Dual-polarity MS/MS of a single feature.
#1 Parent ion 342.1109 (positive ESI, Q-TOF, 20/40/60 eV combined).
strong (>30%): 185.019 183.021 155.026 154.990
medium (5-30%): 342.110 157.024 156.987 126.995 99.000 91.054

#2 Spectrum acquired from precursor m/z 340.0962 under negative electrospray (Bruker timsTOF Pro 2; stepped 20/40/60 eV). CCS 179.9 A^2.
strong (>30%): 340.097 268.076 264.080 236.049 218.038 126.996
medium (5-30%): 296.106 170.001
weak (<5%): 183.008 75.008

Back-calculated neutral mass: 341.1036 from 342.1109 as [M+H]+; 341.1035 from 340.0962 as [M-H]-.
Formula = C16H20ClNO5
Fragments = from the [M+H]+ precursor, 183.021 C9H8ClO2+; 155.026 C8H8ClO+; 154.990 C7H4ClO2+; 99.000 C5H4Cl+; 91.054 C7H7+
Smiles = CCOc1cc(Cl)ccc1C(=O)N1CCC(COC)(C(=O)O)C1
Name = 1-(4-chloro-2-ethoxybenzoyl)-3-(methoxymethyl)pyrrolidine-3-carboxylic acid
